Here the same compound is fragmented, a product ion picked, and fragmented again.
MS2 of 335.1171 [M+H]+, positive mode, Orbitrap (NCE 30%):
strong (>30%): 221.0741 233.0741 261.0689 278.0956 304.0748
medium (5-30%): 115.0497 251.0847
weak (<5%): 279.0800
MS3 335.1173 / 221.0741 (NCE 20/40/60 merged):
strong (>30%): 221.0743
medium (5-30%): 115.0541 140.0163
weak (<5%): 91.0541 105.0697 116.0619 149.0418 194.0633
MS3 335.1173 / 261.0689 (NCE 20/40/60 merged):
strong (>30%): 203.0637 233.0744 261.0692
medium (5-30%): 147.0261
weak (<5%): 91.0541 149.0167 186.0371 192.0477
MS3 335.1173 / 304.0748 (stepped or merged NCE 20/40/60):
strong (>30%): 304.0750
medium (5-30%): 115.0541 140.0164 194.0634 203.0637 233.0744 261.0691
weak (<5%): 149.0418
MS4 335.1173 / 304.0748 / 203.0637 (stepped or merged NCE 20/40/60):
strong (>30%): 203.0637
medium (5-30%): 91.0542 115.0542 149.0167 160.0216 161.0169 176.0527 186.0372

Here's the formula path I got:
C15H19N4O3S+, minus C4H6N2O2 gives C11H13N2OS+
C15H19N4O3S+, minus C2H6N2O gives C13H13N2O2S+
C15H19N4O3S+, minus CH5N gives C14H14N3O3S+, minus C3H3NO3 gives C11H11N2S+
Assigned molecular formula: C15H18N4O3S. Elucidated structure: c12ncn(CC(=O)NC(=O)NC)c(=O)c1c1c(s2)CCCCC1.
